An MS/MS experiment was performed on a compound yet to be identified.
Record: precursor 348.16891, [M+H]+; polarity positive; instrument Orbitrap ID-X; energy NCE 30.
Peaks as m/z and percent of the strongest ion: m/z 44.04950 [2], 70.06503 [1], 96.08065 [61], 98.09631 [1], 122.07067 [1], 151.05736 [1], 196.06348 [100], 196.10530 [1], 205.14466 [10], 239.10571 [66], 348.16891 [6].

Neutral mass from [M+H]+: 348.16891 - 1.0073 = 347.1616 Da.
We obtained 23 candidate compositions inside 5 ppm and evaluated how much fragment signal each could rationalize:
C14H18FN9O -0.6 ppm, 100%
C16H22ClN7 -2.6 ppm, 99%
C13H25N5O4S -3.1 ppm, 100%
Fragment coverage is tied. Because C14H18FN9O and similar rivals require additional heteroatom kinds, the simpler C16H22ClN7 is chosen (-2.6 ppm; RDBE 9).
Diagnostic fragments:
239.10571 C11H16ClN4+, loss of C5H7N3
205.14466 C11H17N4+, loss of C5H6ClN3
196.06348 C9H11ClN3+, loss of C7H12N4
96.08065 C6H10N+, loss of C10H13ClN6
Fragment-to-structure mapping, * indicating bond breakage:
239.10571 *CN1CCC(N(C)c2ncc(Cl)cn2)CC1
205.14466 *C1CCN(Cc2nnc3n2CCC3)CC1
96.08065 *CN1CCC(*)CC1
Everything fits CN(c1ncc(Cl)cn1)C1CCN(Cc2nnc3n2CCC3)CC1, a C16H22ClN7 molecule.
